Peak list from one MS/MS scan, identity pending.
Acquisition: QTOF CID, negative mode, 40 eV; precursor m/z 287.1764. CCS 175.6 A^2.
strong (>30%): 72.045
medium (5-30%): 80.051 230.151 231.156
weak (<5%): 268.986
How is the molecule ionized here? [M-H]-. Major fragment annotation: 72.045 C3H6NO-. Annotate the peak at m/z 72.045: C3H6NO-. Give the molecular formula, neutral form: C17H24N2O2. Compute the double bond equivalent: 7. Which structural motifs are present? amide, benzene ring. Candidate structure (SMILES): CC1(C)CCc2ccccc2C(NC(=O)CC(=O)NC)C1.
